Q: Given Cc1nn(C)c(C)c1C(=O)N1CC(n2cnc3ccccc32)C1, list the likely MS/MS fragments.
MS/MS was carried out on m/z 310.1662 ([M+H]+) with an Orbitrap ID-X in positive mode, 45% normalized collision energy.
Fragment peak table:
strong (>30%): 150.102 137.071
medium (5-30%): 310.168 187.087 176.118 161.071 141.066
weak (<5%): 123.091 123.055 106.065 81.033
